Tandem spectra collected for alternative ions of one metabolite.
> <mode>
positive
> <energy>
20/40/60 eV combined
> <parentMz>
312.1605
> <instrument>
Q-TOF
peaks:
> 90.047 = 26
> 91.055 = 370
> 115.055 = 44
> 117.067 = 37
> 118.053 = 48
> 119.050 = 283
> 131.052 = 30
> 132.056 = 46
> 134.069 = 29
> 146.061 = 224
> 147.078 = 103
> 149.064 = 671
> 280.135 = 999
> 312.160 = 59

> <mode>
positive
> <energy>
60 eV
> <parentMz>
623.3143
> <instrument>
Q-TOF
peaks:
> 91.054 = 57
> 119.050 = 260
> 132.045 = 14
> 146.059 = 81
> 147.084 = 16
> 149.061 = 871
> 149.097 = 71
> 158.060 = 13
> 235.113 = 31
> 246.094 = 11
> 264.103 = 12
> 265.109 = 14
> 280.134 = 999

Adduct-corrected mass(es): 311.1532 from 312.1605 as [M+H]+, 311.1535 from 623.3143 as [2M+H]+.
Q: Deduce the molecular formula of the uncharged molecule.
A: C19H21NO3
Q: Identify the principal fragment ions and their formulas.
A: from the [2M+H]+ precursor, 280.134 C18H18NO2+, 149.097 C10H13O+, 149.061 C9H9O2+, 119.050 C8H7O+, 91.054 C7H7+
Q: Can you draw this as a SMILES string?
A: c1(COC)ccccc1C(=O)N1CCc2cccc(OC)c2C1
